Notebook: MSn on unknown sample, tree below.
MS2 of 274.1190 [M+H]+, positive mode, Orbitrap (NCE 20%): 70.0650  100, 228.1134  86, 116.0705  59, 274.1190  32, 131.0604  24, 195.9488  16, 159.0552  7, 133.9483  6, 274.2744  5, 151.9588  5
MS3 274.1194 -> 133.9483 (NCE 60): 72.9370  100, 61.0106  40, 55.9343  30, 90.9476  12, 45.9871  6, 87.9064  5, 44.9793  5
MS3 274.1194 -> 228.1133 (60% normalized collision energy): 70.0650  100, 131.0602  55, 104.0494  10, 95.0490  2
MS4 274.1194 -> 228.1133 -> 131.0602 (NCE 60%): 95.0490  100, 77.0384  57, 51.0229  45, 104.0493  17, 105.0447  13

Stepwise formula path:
C14H16N3O3+ -(CH2O2)-> C13H14N3O+ -(C5H7NO)-> C8H7N2+
formula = C14H15N3O3
smiles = O=C(O)C1CCCN1C(=O)Cc1[nH]nc2ccccc12
